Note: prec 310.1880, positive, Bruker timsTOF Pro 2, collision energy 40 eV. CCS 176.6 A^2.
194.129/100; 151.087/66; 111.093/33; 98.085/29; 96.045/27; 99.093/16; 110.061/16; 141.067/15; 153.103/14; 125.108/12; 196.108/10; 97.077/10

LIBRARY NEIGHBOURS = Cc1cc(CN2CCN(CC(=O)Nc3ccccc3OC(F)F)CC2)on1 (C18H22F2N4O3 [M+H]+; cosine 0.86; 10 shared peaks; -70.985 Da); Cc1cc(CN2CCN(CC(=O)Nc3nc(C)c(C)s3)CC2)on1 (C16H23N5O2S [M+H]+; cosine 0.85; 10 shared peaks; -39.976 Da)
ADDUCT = [M+H]+
NEUTRAL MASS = 309.1801
FORMULA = C14H23N5O3
FRAGMENTS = 194.129 C10H16N3O+, 151.087 C8H11N2O+, 111.093 C6H11N2+
SMILES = CNC(=O)NC(=O)CCN1CCN(Cc2cc(C)no2)CC1
NAME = 3-methyl-1-(3-{4-[(3-methyl-1,2-oxazol-5-yl)methyl]piperazin-1-yl}propanoyl)urea
